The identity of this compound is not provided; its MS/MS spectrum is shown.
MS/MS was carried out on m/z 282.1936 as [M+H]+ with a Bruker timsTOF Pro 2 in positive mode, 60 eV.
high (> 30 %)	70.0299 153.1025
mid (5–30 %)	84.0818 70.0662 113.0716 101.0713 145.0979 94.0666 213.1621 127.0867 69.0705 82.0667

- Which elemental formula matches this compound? C13H23N5O2
- Which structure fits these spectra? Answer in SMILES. CCC1(C)CN(C(=O)NC(C)Cn2cncn2)CCO1
- Best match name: 2-ethyl-2-methyl-N-[1-(1H-1,2,4-triazol-1-yl)propan-2-yl]morpholine-4-carboxamide
